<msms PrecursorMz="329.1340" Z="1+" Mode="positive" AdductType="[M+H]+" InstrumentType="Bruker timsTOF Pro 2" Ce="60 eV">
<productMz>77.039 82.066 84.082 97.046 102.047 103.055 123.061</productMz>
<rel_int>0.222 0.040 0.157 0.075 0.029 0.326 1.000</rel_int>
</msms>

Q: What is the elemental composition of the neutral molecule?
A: C15H21FN2O3S
Q: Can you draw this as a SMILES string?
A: C(NC(=O)C1CCN(S(C)(=O)=O)CC1)c1ccc(C)c(F)c1
